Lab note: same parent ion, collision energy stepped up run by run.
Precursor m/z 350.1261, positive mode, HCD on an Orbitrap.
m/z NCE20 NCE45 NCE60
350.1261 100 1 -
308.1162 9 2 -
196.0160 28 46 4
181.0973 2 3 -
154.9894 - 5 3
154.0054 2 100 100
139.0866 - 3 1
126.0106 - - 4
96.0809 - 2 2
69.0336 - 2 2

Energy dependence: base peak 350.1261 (C17H21ClN3O3+) at low CE -> 154.0054 (C7H5ClNO+) at high CE.
Question: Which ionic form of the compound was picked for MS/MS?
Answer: [M+H]+
Question: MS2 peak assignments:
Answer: 196.0160 C9H7ClNO2+, 154.0054 C7H5ClNO+
Question: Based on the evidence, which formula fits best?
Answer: C17H20ClN3O3
Question: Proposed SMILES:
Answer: CC(=O)Nc1ccc(C(=O)N2CCC3(CC2)CNC(=O)C3)cc1Cl
